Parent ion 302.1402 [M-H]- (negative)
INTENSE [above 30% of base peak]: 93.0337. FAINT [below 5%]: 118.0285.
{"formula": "C17H21NO4", "fragments": "118.0285 C7H4NO-; 93.0337 C6H5O-", "smiles": "CC1(C(=O)O)CCN(C(=O)c2ccccc2OCC2CC2)C1", "instrument": "Bruker timsTOF Pro 2", "collision_energy": "60 eV", "ccs": "184.7"}
